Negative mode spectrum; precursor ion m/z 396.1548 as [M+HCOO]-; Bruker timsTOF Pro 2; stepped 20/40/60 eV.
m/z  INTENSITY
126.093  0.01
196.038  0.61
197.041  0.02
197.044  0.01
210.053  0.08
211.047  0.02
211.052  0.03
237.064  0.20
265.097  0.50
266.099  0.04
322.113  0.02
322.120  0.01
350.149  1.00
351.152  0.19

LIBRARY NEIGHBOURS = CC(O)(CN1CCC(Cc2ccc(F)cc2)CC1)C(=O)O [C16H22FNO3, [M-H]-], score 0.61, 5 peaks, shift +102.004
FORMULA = C18H20F3N3O
FRAGMENTS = 350.149 C18H19F3N3O-; 265.097 C14H12F3N2-; 237.064 C12H8F3N2-; 210.053 C11H7F3N-; 196.038 C10H5F3N-
GROUPS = amide; benzene ring; pyridine; pyrrolidine; trifluoromethyl
SMILES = CCCNC(=O)C1CCCN1c1cc(C(F)(F)F)nc2ccccc12
